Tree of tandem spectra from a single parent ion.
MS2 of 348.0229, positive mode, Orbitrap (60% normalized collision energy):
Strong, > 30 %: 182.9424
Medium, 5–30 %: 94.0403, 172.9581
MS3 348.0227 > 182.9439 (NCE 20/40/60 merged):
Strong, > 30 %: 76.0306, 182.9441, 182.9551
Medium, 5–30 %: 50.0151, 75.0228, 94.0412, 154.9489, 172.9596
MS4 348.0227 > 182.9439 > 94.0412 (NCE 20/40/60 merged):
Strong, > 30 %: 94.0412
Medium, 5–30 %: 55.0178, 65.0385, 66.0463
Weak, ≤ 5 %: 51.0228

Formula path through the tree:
C16H15BrNO3+ -(C9H11NO2)-> C7H4BrO+
adduct	[M+H]+
formula	C16H14BrNO3
smiles	CCC(=O)Nc1ccc(OC(=O)c2ccccc2Br)cc1
